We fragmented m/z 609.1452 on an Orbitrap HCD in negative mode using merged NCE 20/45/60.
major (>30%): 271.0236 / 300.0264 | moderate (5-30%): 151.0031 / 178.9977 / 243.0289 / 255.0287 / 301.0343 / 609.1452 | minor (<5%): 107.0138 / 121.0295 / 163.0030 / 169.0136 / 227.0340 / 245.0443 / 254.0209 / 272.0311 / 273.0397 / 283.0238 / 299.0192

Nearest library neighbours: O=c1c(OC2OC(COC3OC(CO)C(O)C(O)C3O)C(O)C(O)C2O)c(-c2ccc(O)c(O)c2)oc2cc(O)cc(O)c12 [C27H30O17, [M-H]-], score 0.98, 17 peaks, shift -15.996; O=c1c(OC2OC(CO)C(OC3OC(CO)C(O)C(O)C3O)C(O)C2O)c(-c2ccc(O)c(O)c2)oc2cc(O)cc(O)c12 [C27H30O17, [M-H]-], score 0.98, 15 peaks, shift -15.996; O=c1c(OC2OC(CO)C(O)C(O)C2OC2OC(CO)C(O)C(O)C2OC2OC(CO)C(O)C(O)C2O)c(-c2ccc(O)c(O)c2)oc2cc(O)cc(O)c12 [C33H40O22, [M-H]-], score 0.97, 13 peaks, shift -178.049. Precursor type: [M-H]-. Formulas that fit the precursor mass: C17H28F2N6O16 (-0.8 ppm), C34H36Cl2O2S2 (-1.5 ppm), C27H30O16 (-1.5 ppm); 510 CHNOPSFCl formulas within 5 ppm. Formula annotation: C27H30O16. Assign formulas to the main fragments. 301.0343 C15H9O7-, 300.0264 C15H8O7-, 271.0236 C14H7O6-, 255.0287 C14H7O5-, 151.0031 C7H3O4-. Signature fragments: 151.0031 = flavonoid A-ring RDA ion (1,3A-). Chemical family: Phenylpropanoids and polyketides > Flavonoids > Flavonoid glycosides. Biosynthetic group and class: Shikimates and Phenylpropanoids; Flavonoids. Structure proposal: CC1OC(OCC2OC(Oc3c(-c4ccc(O)c(O)c4)oc4cc(O)cc(O)c4c3=O)C(O)C(O)C2O)C(O)C(O)C1O. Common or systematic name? RUTIN. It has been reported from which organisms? Hypericum perforatum, Styphnolobium japonicum, Vitis vinifera, Ginkgo biloba and 666 more.
